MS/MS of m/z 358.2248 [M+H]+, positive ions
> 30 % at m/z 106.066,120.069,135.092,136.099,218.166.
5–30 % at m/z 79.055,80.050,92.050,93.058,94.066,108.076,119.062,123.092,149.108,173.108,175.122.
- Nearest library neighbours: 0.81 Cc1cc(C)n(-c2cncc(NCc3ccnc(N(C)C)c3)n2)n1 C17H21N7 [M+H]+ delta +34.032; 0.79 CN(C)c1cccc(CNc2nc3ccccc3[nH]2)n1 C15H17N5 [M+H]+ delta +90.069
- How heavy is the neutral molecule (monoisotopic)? 357.2165
- Formulas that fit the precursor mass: C19H27N5O2 (+2.9 ppm), C11H32ClN9S (-4.1 ppm), C11H31N7O4S (+4.8 ppm), C15H33ClFN3O3 (-5.4 ppm), C14H27F4N5O (+6.6 ppm); 29 CHNOPSFCl formulas within 10 ppm
- Which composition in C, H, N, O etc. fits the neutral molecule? C19H27N5O2
- Which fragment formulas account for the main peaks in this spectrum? 135.092 C8H11N2+, 120.069 C7H8N2+, 106.066 C7H8N+
- Groups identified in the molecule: tertiary amine; pyridine; piperidine
- Elucidated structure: CN(C)c1cc(CN2CCCCC2c2nnc(C3CCCO3)o2)ccn1
- Which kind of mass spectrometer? Bruker timsTOF Pro 2
- Energy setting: 60 eV
- CCS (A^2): 180.4
